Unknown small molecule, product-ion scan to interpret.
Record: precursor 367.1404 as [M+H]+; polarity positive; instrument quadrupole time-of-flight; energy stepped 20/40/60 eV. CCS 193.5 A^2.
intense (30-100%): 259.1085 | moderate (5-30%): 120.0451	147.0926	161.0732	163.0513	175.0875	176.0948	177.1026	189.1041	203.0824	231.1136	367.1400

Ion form [M+H]+; neutral M computed as 367.1404 - 1.0073 = 366.1331.
The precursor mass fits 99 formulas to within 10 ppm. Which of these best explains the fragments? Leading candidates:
C19H18N4O4 +0.9 ppm, 100%
C12H18N10O2S -1.0 ppm, 100%
C16H19FN4O5 -2.3 ppm, 100%
C14H19ClN8O2 +3.2 ppm, 100%
Equal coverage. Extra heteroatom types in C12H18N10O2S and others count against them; C19H18N4O4 stands (+0.9 ppm, RDBE 13).
Breaking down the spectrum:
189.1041 C11H13N2O+, loss of C8H6N2O3
177.1026 C10H13N2O+, loss of C9H6N2O3
176.0948 C10H12N2O+, loss of C9H7N2O3
175.0875 C10H11N2O+, loss of C9H8N2O3
163.0513 C8H7N2O2+, loss of C11H12N2O2
Cleaved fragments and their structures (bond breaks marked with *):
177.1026 *Nc1ccc2c(c1)CCC(=O)N2C
176.0948 *Nc1ccc2c(c1)CCC(=O)N2C
175.0875 *Nc1ccc2c(c1)CCC(=O)N2C
163.0513 *CCc1nc(-c2ccco2)no1
In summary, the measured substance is CN1C(=O)CCc2cc(NC(=O)CCc3nc(-c4ccco4)no3)ccc21, of composition C19H18N4O4.
